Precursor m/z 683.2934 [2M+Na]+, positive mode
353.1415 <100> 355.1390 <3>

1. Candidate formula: C17H22N4OS
2. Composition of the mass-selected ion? C34H44N8NaO2S2+
3. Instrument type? Bruker timsTOF Pro 2
4. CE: 40 eV
5. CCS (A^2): 265.7
